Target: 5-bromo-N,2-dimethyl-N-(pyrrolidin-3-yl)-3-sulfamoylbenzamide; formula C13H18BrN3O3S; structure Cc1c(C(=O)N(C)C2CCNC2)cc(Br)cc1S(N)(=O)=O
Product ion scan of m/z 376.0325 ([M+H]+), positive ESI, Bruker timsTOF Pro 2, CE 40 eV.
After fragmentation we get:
m/z 275.933, intensità 100 = C8H7BrNO3S+
m/z 258.907, intensità 20 = C8H4BrO3S+
m/z 194.945, intensità 17 = C8H4BrO+
m/z 166.950, intensità 7 = C7H4Br+
m/z 376.033, intensità 5 = C13H19BrN3O3S+
m/z 199.971, intensità 3
m/z 230.912, intensità 3 = C7H4BrO2S+
